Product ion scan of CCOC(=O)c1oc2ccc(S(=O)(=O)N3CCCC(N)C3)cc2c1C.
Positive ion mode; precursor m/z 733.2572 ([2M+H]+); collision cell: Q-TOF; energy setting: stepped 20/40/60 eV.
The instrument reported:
203.072 44
231.077 217
267.033 428
296.059 212
350.106 999
